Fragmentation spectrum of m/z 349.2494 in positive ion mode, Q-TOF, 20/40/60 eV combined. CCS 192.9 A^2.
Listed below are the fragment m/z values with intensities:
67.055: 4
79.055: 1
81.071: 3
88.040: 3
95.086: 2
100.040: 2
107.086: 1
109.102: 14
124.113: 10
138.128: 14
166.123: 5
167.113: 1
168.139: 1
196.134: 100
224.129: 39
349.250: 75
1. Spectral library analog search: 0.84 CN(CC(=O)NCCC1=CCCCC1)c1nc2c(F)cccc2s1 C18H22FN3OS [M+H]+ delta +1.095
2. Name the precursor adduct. [M+H]+
3. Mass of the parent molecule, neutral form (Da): 348.2413
4. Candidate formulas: C18H37O4P (-2.4 ppm), C20H32N2O3 (+2.4 ppm), C15H33ClN6O (+4.8 ppm); 17 CHNOPSFCl formulas within 10 ppm
5. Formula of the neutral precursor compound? C20H32N2O3
6. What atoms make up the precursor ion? C20H33N2O3+
7. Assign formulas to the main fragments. 224.129 C12H18NO3+, 196.134 C11H18NO2+, 166.123 C10H16NO+, 138.128 C9H16N+, 124.113 C8H14N+, 109.102 C8H13+, 67.055 C5H7+
8. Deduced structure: O=C(COCC(=O)N1CCC2CCCCC21)N1CCC2CCCCC21
